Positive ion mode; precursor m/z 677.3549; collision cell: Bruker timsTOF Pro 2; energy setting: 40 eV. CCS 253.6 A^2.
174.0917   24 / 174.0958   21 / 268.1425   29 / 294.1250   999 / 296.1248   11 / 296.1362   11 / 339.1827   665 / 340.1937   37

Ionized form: [2M+H]+
Formula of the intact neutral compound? C19H22N4O2
Formula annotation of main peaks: 339.1827 C19H23N4O2+; 294.1250 C17H16N3O2+
Count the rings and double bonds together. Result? 11
Candidate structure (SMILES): CCNC(=O)c1ccc(NCc2cccc(N3CCCC3=O)c2)nc1
